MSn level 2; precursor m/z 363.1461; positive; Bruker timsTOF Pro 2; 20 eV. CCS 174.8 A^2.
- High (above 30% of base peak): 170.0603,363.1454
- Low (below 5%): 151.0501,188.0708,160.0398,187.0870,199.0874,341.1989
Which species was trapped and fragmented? [M+H]+
Which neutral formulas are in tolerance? C20H18N4O3 (+2.6 ppm), C15H24F2N4S2 (-6.1 ppm), C13H27FO8S (-6.2 ppm), C18H17F3N4O (+9.3 ppm); 97 CHNOPSFCl formulas within 10 ppm
Which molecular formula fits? C20H18N4O3
Calc. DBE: 14
Inferred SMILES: c1ccc(C(=O)N2CC3CC2C3c2ocnc2C(N)=O)c2nc(C)ccc12
